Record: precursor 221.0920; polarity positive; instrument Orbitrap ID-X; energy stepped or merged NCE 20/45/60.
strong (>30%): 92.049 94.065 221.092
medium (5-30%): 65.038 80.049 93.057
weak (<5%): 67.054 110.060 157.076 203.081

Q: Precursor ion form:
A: [M+H]+
Q: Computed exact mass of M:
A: 220.0848
Q: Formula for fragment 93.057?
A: C6H7N+
Q: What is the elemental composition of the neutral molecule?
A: C11H12N2O3
Q: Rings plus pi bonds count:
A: 7
Q: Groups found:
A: carboxylic acid, lactam, pyridine
Q: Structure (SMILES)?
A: O=C(O)C1CC(=O)N(Cc2cccnc2)C1
